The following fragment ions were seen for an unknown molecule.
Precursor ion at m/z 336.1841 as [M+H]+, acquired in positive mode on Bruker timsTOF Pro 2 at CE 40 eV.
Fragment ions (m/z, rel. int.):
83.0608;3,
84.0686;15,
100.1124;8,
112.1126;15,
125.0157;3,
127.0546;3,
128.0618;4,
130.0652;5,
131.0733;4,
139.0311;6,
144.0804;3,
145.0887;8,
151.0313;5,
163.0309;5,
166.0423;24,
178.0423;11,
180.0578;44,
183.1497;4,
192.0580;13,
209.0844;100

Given [M+H]+, one obtains M = 336.1841 - 1.0073 = 335.1768 Da.
Of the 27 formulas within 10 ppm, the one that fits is C18H26ClN3O (+1.1 ppm, RDBE 7).
Product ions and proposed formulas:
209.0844 C11H14ClN2+, loss of C7H13NO
192.0580 C11H11ClN+, loss of C7H16N2O
180.0578 C10H11ClN+, loss of C8H16N2O
178.0423 C10H9ClN+, loss of C8H18N2O
166.0423 C9H9ClN+, loss of C9H18N2O
145.0887 C10H11N+, loss of C8H16ClN2O
112.1126 C7H14N+, loss of C11H13ClN2O
100.1124 C6H14N+, loss of C12H13ClN2O
84.0686 C4H8N2+, loss of C14H19ClNO
Portions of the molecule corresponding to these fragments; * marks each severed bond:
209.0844 *CN1CCNCC1c1cccc(Cl)c1
180.0578 *CCNCC(*)c1cccc(Cl)c1
178.0423 *CCNCC(*)c1cccc(Cl)c1
166.0423 *CNCC(*)c1cccc(Cl)c1
Result: 2-[2-(3-chlorophenyl)piperazin-1-yl]-1-(4-methylpiperidin-1-yl)ethan-1-one | C18H26ClN3O | CC1CCN(C(=O)CN2CCNCC2c2cccc(Cl)c2)CC1
